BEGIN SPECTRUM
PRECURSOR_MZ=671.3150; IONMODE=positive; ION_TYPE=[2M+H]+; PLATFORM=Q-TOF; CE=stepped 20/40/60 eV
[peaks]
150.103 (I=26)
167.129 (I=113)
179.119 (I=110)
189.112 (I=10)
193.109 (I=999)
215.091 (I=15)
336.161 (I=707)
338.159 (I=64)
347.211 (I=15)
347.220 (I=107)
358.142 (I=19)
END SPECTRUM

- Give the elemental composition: C14H21N7OS
- Identify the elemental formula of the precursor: C28H43N14O2S2+
- How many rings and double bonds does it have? 8
- Structural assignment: C1CCCc2nnc(CNC(=O)Nc3nnc(CCC)s3)n2C1
